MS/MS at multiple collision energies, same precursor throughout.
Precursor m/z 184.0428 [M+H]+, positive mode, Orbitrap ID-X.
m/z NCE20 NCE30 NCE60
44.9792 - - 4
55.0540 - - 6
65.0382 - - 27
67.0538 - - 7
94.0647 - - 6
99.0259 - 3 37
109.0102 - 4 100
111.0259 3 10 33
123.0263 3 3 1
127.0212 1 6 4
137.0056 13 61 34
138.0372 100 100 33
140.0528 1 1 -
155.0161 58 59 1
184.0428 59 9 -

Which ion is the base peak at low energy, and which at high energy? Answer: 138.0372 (C7H8NS+) and 109.0102 (C6H5S+), respectively.
1. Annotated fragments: 155.0161 C7H7O2S+, 138.0372 C7H8NS+, 137.0056 C7H5OS+, 111.0259 C6H7S+, 109.0102 C6H5S+, 99.0259 C5H7S+
2. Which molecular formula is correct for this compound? C8H9NO2S
3. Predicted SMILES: O=C(O)C1NCCc2sccc21
